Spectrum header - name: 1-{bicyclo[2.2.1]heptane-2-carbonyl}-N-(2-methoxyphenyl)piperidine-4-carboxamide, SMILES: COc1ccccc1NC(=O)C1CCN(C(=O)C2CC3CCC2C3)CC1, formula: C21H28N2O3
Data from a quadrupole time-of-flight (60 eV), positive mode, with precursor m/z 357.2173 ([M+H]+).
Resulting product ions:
m/z 67.054 [141]  77.039 [25]  84.081 [329]  93.070 [71]  94.065 [101]  95.086 [1000]  112.076 [362]
CCS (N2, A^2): 191.8
